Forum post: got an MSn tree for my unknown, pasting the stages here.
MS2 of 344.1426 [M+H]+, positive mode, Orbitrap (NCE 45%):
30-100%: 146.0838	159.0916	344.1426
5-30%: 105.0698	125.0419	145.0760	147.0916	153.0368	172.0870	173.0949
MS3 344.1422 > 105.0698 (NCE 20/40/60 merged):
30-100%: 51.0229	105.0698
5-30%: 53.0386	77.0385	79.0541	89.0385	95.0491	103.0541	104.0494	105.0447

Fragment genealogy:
C18H22N3O2S+ -(C10H13N3O2S)-> C8H9+
Question: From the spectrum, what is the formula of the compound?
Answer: C18H21N3O2S
Question: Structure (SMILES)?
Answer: Cc1ccc(S(=O)(=O)NCCc2cn3cccc(C)c3n2)c(C)c1
